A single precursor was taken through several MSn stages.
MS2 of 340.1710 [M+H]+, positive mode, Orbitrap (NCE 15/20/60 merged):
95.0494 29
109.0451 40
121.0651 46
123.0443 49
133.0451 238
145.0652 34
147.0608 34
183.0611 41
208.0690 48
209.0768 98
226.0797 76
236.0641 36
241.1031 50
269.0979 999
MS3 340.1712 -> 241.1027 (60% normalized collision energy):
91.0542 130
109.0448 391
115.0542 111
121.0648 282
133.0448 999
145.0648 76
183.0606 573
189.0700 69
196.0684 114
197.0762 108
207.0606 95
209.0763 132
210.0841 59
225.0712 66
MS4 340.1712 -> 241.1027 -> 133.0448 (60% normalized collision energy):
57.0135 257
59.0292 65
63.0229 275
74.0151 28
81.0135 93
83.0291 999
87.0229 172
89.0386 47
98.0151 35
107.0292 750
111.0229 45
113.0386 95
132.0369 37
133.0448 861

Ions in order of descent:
C21H23FNO2+ -(C5H9NO)-> C16H14FO+ -(C7H8O)-> C9H6F+
{"formula": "C21H22FNO2", "smiles": "COc1ccc2c(c1)C(c1ccc(F)cc1)=C(CN1CCCC1)CO2"}
